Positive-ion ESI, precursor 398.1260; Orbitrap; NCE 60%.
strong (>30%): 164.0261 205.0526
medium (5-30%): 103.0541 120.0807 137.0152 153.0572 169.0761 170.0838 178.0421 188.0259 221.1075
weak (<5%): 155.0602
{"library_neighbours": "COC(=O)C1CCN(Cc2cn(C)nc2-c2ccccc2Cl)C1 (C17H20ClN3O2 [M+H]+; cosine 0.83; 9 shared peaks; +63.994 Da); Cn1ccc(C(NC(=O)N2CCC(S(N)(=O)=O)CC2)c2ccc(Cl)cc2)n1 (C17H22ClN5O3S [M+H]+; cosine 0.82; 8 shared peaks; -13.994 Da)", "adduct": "[M+H]+", "candidate_formulas": "C17H18F3N5OS (+0.8 ppm), C21H20ClN3O3 (-1.5 ppm), C14H26Cl2N5O2P (-3.5 ppm), C16H22F3NO5S (+4.1 ppm); 74 CHNOPSFCl formulas within 5 ppm", "formula": "C21H20ClN3O3", "precursor_ion": "C21H21ClN3O3+", "fragments": "205.0526 C11H10ClN2+, 170.0838 C11H10N2+, 120.0807 C8H10N+", "diagnostic_ions": "120.0807 = phenylalanine immonium", "smiles": "Cc1[nH]nc(-c2ccc(Cl)cc2)c1CC(=O)NC(Cc1ccccc1)C(=O)O"}
